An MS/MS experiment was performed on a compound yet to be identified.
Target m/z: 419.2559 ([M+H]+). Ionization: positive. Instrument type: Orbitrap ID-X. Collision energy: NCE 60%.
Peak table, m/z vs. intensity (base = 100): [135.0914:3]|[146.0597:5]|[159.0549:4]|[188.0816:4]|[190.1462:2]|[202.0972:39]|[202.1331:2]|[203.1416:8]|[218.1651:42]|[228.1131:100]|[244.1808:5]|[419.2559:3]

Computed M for [M+H]+: 419.2559 - 1.0073 = 418.2486
37 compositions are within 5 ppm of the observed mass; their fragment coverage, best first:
C24H30N6O +1.2 ppm, 100%
C21H31FN6O2 -1.5 ppm, 100%
C22H35N4O2P -2.7 ppm, 100%
C23H35ClN4O -3.1 ppm, 100%
Tie-break: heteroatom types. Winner C24H30N6O (+1.2 ppm, RDBE 13); runner-up C21H31FN6O2 needs more element kinds.
Fragment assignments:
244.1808 C15H22N3+, loss of C9H9N3O
228.1131 C13H14N3O+, loss of C11H17N3
218.1651 C13H20N3+, loss of C11H11N3O
203.1416 C12H17N3+, loss of C12H14N3O
202.0972 C11H12N3O+, loss of C13H19N3
Substructures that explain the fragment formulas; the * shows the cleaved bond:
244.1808 *CCN(CC*)c1nc(C(C)(C)C)nc2c1CCC2
228.1131 *CCN(CC*)c1nc2ccccc2c(=O)n1C
Formula C24H30N6O - structure Cn1c(N2CCN(c3nc(C(C)(C)C)nc4c3CCC4)CC2)nc2ccccc2c1=O.
